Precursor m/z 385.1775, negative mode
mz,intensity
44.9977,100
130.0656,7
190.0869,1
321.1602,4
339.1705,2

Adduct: [M+HCOO]-. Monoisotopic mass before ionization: 340.1787. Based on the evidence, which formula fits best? C20H24N2O3. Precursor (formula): C21H25N2O5-. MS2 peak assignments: 321.1602 C20H21N2O2-, 130.0656 C9H8N-. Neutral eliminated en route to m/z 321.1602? CH4O3. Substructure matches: alcohol, urea, benzene ring. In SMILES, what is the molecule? CC(C)Oc1ccccc1CNC(=O)NC1c2ccccc2CC1O. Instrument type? Orbitrap ID-X. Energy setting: NCE 20.
